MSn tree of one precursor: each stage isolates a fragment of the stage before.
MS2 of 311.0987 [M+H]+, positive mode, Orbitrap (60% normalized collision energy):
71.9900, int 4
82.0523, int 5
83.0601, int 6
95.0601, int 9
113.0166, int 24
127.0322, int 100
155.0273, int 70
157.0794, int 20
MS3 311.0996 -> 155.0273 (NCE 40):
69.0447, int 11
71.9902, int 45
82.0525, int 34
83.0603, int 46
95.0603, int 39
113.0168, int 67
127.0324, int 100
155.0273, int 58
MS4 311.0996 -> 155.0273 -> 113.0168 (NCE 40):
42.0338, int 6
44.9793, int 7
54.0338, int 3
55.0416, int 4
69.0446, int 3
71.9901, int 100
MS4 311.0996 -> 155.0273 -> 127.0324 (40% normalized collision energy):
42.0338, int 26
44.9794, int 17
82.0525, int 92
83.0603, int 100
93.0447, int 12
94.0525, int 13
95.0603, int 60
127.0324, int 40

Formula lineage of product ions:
C13H19N4OS2+ -(C7H12N2S)-> C6H7N2OS+ -(C2H2O)-> C4H5N2S+
C13H19N4OS2+ -(C7H12N2S)-> C6H7N2OS+ -(CO)-> C5H7N2S+
1. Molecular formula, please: C13H18N4OS2
2. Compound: N-(4-tert-butyl-1,3-thiazol-2-yl)-2-[(1-methyl-1H-imidazol-2-yl)sulfanyl]acetamide
3. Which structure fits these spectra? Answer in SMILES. Cn1ccnc1SCC(=O)Nc1nc(C(C)(C)C)cs1
